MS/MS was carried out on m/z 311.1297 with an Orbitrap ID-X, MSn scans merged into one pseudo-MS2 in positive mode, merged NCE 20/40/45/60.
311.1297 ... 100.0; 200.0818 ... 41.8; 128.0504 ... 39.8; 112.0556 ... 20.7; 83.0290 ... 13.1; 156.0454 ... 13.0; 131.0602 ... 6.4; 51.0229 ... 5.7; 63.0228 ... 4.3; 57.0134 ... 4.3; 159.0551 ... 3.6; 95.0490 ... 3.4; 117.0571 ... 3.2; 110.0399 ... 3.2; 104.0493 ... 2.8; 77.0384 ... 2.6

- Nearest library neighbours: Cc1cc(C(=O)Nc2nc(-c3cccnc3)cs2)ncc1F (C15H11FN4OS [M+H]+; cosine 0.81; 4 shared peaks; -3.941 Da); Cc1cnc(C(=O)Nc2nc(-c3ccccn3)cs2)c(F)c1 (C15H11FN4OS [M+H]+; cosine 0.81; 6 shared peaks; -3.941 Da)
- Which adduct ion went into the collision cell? [M+H]+
- Formulas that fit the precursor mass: C17H23FS2 (-0.3 ppm), C17H15FN4O (-1.8 ppm), C20H14N4 (+1.9 ppm), C10H12F2N10 (+3.1 ppm), C12H18N6O2S (+4.0 ppm); 20 CHNOPSFCl formulas within 5 ppm
- Best-fit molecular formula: C17H15FN4O
- Annotate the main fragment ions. 200.0818 C11H10N3O+, 112.0556 C6H7FN+, 110.0399 C6H5FN+
- Canonical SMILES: Cc1cc(NC(=O)c2ccc(F)c(C)n2)n(-c2ccccc2)n1
